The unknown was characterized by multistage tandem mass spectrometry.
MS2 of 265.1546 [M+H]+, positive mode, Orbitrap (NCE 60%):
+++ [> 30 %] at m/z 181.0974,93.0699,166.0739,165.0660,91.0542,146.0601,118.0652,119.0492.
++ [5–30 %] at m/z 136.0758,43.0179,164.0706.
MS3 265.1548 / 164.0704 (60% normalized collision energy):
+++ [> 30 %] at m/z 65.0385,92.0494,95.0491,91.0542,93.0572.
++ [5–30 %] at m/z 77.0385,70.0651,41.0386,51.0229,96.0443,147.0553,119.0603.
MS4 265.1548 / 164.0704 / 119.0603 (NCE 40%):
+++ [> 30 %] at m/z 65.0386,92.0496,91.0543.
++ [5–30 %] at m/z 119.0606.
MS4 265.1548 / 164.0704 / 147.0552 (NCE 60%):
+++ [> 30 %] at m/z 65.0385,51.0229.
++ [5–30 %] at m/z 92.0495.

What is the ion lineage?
C14H21N2O3+, minus C5H11NO gives C9H10NO2+
1. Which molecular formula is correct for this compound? C14H20N2O3
2. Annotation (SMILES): CC(C)c1cc(C(=O)NC2(C)CCOC2)cc(=O)[nH]1
